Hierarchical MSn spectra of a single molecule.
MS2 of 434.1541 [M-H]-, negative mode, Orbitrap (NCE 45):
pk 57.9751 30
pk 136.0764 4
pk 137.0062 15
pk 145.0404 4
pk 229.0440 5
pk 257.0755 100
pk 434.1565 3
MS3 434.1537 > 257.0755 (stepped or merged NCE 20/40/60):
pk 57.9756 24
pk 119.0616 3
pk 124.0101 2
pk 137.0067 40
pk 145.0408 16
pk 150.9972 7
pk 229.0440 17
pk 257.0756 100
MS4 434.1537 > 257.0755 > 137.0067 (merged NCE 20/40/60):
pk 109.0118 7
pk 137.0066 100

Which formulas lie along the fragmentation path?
C24H24N3O3S- -(C10H11NO2)-> C14H13N2OS-
Anyone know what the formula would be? C24H25N3O3S
Q: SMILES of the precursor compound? COc1ccccc1CCNC(=O)C1CCCc2sc(NC(=O)c3ccccc3)nc21
